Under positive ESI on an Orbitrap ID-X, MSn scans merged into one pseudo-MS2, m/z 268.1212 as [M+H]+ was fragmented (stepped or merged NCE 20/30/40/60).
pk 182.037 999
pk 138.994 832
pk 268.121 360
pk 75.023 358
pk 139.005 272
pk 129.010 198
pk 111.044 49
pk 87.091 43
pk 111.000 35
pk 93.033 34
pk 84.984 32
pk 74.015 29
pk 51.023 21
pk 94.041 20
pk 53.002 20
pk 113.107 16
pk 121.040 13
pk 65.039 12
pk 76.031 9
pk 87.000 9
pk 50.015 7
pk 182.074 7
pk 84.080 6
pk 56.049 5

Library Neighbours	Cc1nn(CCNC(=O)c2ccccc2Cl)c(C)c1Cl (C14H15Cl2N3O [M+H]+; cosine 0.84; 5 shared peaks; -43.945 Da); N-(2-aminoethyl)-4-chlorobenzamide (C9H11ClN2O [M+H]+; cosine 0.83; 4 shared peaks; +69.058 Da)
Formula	C13H18ClN3O
Fragments	182.037 C9H9ClNO+, 138.994 C7H4ClO+, 75.023 C6H3+
Smiles	O=C(NCCN1CCNCC1)c1ccccc1Cl
